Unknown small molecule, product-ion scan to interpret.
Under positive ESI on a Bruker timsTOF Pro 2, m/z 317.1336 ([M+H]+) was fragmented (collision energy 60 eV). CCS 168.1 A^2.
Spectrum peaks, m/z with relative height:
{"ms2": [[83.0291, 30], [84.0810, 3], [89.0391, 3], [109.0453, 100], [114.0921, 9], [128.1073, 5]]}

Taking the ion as [M+H]+, the neutral mass is 317.1336 - 1.0073 = 316.1263 Da.
Elemental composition C14H21FN2O3S (+2.0 ppm, RDBE 5), picked from 51 formulas within 10 ppm.
Given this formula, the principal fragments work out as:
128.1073 C7H14NO+, loss of C7H8FNO2S
114.0921 C6H12NO+, loss of C8H10FNO2S
109.0453 C7H6F+, loss of C7H16N2O3S; fluorobenzyl
89.0391 C7H5+, loss of C7H17FN2O3S
84.0810 C5H10N+, loss of C9H12FNO3S
Interpreted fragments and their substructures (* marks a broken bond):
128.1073 *CC(C)N1CCOCC1
114.0921 *C(C)N1CCOCC1
109.0453 *c1cc(F)ccc1C
89.0391 *c1ccc(C)c(*)c1
Identification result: 5-fluoro-2-methyl-N-[2-(morpholin-4-yl)propyl]benzene-1-sulfonamide (C14H21FN2O3S) with SMILES Cc1ccc(F)cc1S(=O)(=O)NCC(C)N1CCOCC1.
